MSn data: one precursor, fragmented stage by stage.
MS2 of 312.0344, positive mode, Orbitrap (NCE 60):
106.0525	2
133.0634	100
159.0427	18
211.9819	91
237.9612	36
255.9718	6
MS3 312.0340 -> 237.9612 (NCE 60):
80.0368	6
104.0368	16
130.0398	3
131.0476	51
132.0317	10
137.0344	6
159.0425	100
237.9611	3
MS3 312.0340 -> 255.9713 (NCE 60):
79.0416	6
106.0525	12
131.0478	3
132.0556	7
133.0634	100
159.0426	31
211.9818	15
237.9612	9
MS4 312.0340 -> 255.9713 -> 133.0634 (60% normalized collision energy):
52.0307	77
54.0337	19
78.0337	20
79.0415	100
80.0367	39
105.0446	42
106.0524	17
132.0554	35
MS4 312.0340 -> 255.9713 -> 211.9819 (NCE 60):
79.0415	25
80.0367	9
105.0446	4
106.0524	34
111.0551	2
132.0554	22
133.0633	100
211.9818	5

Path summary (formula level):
C12H15BrN3O2+ -(C4H10O)-> C8H5BrN3O+
C12H15BrN3O2+ -(C4H8)-> C8H7BrN3O2+ -(CBrO2)-> C7H7N3+
C12H15BrN3O2+ -(C4H8)-> C8H7BrN3O2+ -(CO2)-> C7H7BrN3+
{"adduct": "[M+H]+", "formula": "C12H14BrN3O2", "smiles": "CC(C)(C)OC(=O)Nc1ccc2ncc(Br)n2c1"}
